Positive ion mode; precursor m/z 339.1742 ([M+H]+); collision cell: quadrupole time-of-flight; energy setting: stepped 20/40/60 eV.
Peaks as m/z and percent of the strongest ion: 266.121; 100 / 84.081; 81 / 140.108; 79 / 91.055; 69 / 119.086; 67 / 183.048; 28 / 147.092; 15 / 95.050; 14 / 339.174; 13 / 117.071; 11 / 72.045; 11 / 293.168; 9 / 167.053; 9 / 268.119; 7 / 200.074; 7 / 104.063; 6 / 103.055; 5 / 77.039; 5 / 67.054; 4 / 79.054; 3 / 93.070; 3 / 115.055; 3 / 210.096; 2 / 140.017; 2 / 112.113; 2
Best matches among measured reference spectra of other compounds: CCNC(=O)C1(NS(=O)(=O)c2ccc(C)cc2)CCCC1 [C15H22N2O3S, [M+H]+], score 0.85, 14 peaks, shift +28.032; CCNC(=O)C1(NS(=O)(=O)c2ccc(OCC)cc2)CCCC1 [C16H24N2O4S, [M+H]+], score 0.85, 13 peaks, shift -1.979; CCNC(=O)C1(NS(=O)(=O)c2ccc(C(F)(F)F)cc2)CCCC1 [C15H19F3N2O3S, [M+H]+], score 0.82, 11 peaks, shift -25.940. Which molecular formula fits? C17H26N2O3S. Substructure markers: 91.055 = benzyl/tropylium. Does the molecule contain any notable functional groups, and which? amide, sulfonamide, benzene ring. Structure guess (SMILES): CCNC(=O)C1(NS(=O)(=O)c2ccc(C(C)C)cc2)CCCC1.
